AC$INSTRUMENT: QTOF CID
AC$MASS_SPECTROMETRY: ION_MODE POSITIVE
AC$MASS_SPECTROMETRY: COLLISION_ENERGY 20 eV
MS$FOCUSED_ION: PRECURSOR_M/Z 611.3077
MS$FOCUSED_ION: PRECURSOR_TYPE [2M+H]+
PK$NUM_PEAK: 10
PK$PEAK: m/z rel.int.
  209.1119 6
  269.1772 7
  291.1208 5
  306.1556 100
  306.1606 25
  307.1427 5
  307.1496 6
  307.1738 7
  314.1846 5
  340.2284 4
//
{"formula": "C14H19N5O3", "fragments": "306.1556 C14H20N5O3+"}
